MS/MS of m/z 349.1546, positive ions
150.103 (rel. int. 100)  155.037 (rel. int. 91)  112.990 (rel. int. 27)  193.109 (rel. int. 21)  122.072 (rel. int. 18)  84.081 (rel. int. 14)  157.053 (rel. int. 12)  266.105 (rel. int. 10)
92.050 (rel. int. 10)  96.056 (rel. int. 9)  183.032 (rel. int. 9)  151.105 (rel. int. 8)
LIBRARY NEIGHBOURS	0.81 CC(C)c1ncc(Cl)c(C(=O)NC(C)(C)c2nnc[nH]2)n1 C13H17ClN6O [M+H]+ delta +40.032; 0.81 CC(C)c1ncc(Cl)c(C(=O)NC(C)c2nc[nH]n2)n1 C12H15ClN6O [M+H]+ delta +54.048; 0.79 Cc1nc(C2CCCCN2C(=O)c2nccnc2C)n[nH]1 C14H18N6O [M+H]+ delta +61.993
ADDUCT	[M+H]+
FORMULA	C16H21ClN6O
PRECURSOR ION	C16H22ClN6O+
FRAGMENTS	193.109 C9H13N4O+, 155.037 C7H8ClN2+, 150.103 C8H12N3+, 122.072 C6H8N3+, 112.990 C4H2ClN2+
SMILES	CC(C)c1ncc(Cl)c(C(=O)N2CCCCC2c2n[nH]c(C)n2)n1
INSTRUMENT	Bruker timsTOF Pro 2
COLLISION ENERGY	40 eV
CCS	182.6
